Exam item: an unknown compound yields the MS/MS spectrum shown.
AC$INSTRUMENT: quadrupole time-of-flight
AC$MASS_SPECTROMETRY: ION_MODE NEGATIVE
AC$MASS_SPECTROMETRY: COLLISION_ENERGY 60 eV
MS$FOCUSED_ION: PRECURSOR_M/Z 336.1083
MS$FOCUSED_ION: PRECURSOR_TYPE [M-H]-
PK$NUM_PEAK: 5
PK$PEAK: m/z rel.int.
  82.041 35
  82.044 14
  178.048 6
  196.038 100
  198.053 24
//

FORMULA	C15H14F3N5O
SMILES	Cc1nc(CNC(=O)c2cc3cc(C(F)(F)F)ccc3n2C)n[nH]1
